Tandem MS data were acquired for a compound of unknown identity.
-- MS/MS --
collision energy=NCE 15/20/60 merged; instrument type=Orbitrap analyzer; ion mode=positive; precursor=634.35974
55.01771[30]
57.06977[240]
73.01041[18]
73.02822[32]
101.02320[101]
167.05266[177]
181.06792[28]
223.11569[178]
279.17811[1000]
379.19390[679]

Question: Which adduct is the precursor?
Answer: [M+NH4]+
Question: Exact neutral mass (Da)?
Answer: 616.3256
Question: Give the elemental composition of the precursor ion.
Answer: C35H56NO5S2+
Question: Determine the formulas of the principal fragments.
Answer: 379.19390 C21H31O4S+, 279.17811 C17H27OS+, 223.11569 C13H19OS+, 101.02320 C4H5O3+, 57.06977 C4H9+
Question: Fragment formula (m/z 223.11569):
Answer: C13H19OS+
Question: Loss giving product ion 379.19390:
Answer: C14H25NOS
Question: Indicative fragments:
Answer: 57.06977 = butyl cation
Question: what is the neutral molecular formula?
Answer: C35H52O5S2
Question: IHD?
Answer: 10
Question: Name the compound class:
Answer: Benzenoids / Phenol esters
Question: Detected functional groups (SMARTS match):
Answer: carboxylic acid; ester; phenol; thioether; benzene ring
Question: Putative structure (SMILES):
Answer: CC(C)(Sc1cc(C(C)(C)C)c(O)c(C(C)(C)C)c1)Sc1cc(C(C)(C)C)c(OC(=O)CCC(=O)O)c(C(C)(C)C)c1
Question: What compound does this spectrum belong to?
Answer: Succinobucol
